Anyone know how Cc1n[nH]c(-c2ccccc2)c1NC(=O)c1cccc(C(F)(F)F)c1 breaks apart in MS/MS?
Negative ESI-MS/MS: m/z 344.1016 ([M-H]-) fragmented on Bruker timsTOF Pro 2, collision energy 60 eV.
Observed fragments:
[
[198.066, 16] [C11H8N3O-]
[184.055, 4]
[180.025, 4]
[145.027, 100] [C7H4F3-]
[116.051, 2]
[102.035, 6] [C7H4N-]
]
Collision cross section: 179.3
